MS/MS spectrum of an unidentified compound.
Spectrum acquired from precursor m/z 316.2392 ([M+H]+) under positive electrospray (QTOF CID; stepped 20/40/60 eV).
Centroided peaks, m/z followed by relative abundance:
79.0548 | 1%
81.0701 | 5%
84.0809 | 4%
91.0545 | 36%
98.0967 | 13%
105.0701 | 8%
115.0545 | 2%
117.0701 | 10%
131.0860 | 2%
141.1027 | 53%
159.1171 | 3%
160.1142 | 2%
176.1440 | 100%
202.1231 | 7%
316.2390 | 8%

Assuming [M+H]+, subtracting the adduct gives 316.2392 - 1.0073 = 315.2319 Da for the neutral.
Accurate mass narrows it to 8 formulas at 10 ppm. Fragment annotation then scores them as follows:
C19H29N3O +2.7 ppm, 99%
C9H27F2N9O +4.0 ppm, 44%
C12H26FN9 +7.6 ppm, 68%
Note: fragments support C19H29N3O best. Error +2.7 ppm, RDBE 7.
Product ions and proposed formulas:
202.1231 C13H16NO+, loss of C6H14N2
176.1440 C12H18N+, loss of C7H12N2O
141.1027 C7H13N2O+, loss of C12H17N
117.0701 C9H9+, loss of C10H21N3O
105.0701 C8H9+, loss of C11H21N3O
98.0967 C6H12N+, loss of C13H18N2O
91.0545 C7H7+, loss of C12H23N3O
84.0809 C5H10N+, loss of C14H20N2O; tetrahydropyridinium (piperidine type)
81.0701 C6H9+, loss of C13H21N3O
Formula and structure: C19H29N3O; CC1(c2ccccc2)CCCN(C(=O)NCC2CCNCC2)C1
